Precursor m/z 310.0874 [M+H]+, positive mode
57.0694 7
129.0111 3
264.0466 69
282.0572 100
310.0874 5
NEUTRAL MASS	309.0813
CANDIDATE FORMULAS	C9H15N3O9 (-2.3 ppm), C12H18Cl2FN3O (-3.1 ppm), C15H13F2NO4 (-3.7 ppm), C21H11NO2 (+3.7 ppm); 29 CHNOPSFCl formulas within 5 ppm
FORMULA	C15H13F2NO4
FRAGMENTS	282.0572 C13H10F2NO4+, 264.0466 C13H8F2NO3+
CLASS	Organoheterocyclic compounds > Quinolines and derivatives > Quinolones and derivatives
SMILES	CCOC(=O)c1cn2c3c(c(F)c(F)cc3c1=O)OCC2C
INSTRUMENT	Orbitrap ID-X
COLLISION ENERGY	30% (normalized)
